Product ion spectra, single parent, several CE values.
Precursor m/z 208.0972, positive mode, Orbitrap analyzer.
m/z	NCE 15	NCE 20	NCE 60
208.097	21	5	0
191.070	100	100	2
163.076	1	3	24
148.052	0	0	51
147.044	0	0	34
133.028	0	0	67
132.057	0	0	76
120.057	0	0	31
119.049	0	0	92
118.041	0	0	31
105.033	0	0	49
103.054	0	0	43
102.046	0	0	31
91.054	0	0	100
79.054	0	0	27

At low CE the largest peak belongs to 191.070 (C11H11O3+); by high CE, 91.054 (C7H7+) is largest.
adduct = [M+H]+
fragments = 191.070 C11H11O3+, 163.076 C10H11O2+, 148.052 C9H8O2+, 147.044 C9H7O2+, 132.057 C9H8O+, 120.057 C8H8O+, 119.049 C8H7O+, 118.041 C8H6O+
formula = C11H13NO3
smiles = COc1ccc(C=CC(N)=O)cc1OC
name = 3,4-Dimethoxycinnamamide
